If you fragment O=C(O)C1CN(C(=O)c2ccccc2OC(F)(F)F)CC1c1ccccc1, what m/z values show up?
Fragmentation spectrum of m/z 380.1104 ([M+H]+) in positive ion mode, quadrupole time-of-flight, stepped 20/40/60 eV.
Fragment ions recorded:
74.016 2
75.023 5 C6H3+
95.030 37
123.025 45
129.070 4 C10H9+
174.092 4 C11H12NO+
189.016 100 C8H4F3O2+
198.037 3
362.101 11 C19H15F3NO3+
380.111 38 C19H17F3NO4+
